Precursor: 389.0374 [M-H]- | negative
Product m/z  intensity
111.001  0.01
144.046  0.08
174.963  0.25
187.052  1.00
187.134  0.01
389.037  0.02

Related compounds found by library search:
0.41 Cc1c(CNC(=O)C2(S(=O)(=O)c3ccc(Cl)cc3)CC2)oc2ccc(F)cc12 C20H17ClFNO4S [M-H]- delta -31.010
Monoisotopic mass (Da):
390.0441
Which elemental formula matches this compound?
C18H15ClN2O4S
Top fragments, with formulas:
187.052 C10H7N2O2-, 174.963 C6H4ClO2S-, 144.046 C9H6NO-
Q: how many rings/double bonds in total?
12
Identify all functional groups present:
amide, sulfone, benzene ring, pyridine, aryl chloride
Molecular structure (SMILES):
O=C(NCCS(=O)(=O)c1ccc(Cl)cc1)c1cc2ccccc2c(=O)[nH]1
Instrument:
Bruker timsTOF Pro 2
Which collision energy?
20 eV
Collision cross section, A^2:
179.0
